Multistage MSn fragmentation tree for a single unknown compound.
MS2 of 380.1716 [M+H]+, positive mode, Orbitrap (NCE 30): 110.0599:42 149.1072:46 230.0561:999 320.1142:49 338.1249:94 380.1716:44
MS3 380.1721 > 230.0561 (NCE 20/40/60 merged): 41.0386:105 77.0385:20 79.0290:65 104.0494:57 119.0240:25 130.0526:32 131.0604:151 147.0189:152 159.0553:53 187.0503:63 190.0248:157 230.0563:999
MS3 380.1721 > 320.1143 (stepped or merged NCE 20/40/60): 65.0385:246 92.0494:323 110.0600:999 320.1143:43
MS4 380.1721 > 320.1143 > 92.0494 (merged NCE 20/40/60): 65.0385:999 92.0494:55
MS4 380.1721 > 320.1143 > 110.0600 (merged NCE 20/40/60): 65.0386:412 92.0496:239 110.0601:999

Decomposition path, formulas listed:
C20H22N5O3+ -(C9H14N2)-> C11H8N3O3+
C20H22N5O3+ -(C3H8O)-> C17H14N5O2+ -(C11H8N4O2)-> C6H6N+
Which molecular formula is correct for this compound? C20H21N5O3. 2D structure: CC(C)N(Cc1ccccn1)C(=O)c1cnc2c(c1)c(=O)[nH]c(=O)n2C1CC1.
